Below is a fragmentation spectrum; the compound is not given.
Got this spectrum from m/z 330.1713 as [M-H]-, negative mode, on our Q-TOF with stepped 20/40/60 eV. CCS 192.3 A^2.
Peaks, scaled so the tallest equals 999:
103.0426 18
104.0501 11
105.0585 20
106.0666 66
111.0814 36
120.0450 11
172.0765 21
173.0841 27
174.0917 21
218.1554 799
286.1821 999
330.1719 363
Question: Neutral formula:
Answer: C19H25NO4
Question: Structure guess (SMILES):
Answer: CC1CCCC(OCc2cccc(NC(=O)C3(C(=O)O)CC3)c2)C1
Question: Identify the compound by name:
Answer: 1-[(3-{[(3-methylcyclohexyl)oxy]methyl}phenyl)carbamoyl]cyclopropane-1-carboxylic acid
